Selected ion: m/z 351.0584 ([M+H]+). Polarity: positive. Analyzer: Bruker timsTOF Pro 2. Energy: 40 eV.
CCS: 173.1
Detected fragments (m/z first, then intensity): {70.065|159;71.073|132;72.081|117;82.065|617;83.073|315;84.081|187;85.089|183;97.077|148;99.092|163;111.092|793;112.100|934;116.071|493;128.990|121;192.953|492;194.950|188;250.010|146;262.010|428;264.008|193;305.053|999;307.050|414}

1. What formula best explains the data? C13H16ClFN2O4S
2. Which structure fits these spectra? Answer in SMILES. O=C(O)CN1CCCN(S(=O)(=O)c2cccc(Cl)c2F)CC1
